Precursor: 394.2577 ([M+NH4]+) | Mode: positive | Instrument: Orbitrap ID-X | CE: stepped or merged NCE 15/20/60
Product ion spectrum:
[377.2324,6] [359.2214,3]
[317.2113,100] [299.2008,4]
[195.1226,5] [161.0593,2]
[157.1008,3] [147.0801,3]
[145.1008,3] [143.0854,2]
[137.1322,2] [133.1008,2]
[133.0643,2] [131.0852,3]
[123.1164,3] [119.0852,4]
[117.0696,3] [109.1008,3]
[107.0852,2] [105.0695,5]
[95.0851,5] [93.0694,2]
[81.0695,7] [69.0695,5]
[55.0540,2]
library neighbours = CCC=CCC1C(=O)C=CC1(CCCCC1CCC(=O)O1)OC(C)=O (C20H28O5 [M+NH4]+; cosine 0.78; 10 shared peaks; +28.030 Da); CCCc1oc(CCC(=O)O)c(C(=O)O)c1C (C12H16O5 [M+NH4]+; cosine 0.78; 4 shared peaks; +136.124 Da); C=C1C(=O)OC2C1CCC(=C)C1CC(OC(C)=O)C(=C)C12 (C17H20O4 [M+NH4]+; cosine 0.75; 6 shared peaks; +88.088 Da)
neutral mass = 376.2250
candidate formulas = C17H33ClN4O3 (-0.6 ppm), C16H25FN10 (-2.4 ppm), C22H32O5 (-2.9 ppm), C18H28N6O3 (+4.2 ppm), C16H30F2N6S (+4.8 ppm); 18 CHNOPSFCl formulas within 5 ppm
formula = C22H32O5
fragments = 377.2324 C22H33O5+; 317.2113 C20H29O3+; 299.2008 C20H27O2+; 119.0852 C9H11+; 105.0695 C8H9+; 95.0851 C7H11+; 81.0695 C6H9+; 69.0695 C5H9+
neutral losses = H3N (ammonia from the adduct) to 377.2324
diagnostic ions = 69.0695 = prenyl cation
np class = Terpenoids / Diterpenoids
smiles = O=C(O)C=C(CCC1C(C=O)=CCC2C(C)(C)CCCC12C)COC(C)=O
reported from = Acritopappus confertus
